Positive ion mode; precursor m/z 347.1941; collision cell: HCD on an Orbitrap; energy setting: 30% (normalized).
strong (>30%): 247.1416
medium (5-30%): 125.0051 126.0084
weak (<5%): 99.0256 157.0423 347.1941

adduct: [M+Na]+
neutral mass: 324.2049
formula: C17H28N2O4
smiles: CC(C)(C)OC(=O)N1CCCC(C(=O)N2CC3COCC3C2)C1
